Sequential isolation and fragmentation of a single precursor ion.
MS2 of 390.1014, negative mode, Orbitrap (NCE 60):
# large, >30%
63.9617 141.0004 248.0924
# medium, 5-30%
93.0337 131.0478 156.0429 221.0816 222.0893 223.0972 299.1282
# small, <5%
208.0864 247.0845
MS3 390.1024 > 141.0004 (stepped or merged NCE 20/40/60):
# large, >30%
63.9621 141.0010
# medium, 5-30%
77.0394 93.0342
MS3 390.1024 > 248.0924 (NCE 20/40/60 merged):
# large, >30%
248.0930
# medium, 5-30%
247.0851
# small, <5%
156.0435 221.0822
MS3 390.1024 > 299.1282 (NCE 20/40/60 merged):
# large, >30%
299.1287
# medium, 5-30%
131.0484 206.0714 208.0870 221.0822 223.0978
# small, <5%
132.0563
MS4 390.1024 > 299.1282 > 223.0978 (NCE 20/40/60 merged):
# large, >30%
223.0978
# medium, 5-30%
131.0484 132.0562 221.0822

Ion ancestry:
C20H16N5O2S- -(C6H6O2S)-> C14H10N5-
{"adduct": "[M-H]-", "formula": "C20H17N5O2S", "smiles": "Nc1ccc(Nc2nc3ccccc3nc2NS(=O)(=O)c2ccccc2)cc1"}
